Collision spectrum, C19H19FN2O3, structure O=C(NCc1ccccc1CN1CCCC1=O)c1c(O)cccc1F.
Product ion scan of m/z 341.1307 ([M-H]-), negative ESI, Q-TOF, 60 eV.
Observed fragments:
> 30 % at m/z 91.019 [C6H3O-] 111.026 [C6H4FO-].
CCS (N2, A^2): 179.0
